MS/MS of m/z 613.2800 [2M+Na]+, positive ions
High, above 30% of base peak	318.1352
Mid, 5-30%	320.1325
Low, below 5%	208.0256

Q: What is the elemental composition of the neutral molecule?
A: C15H22ClN3O
Q: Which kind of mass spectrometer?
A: Bruker timsTOF Pro 2
Q: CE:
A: 40 eV
Q: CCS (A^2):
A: 253.5
